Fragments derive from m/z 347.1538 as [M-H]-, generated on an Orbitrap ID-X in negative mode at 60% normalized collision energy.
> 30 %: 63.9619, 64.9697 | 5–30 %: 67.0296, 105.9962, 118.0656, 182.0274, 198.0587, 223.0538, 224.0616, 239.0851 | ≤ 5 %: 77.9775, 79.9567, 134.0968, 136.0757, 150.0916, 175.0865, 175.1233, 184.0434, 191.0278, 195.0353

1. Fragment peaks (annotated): 239.0851 C11H15N2O2S-; 198.0587 C9H12NO2S-; 182.0274 C8H8NO2S-; 64.9697 HO2S-; 63.9619 O2S-
2. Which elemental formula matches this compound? C17H24N4O2S
3. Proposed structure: Cc1ccc(S(=O)(=O)NC2CC(Cn3cccn3)C2)cc1N(C)C
